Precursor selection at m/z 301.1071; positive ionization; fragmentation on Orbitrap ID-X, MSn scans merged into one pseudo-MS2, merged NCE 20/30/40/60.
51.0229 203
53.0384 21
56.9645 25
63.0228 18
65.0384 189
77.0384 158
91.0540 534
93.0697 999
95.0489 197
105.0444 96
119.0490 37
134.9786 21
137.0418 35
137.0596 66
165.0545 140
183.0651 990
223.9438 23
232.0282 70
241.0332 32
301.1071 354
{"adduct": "[M+H]+", "candidate_formulas": "C13H12F4N4 (0.0 ppm), C17H16O5 (+0.2 ppm), C8H18FN4O5P (-0.2 ppm), C10H22ClN2O4P (-2.5 ppm), C8H10F2N10O (-3.0 ppm); 23 CHNOPSFCl formulas within 5 ppm", "formula": "C17H16O5", "rdbe": "10", "smiles": "O=C(COC(=O)C1C2CC3OC(=O)C1C3C2)c1ccccc1"}
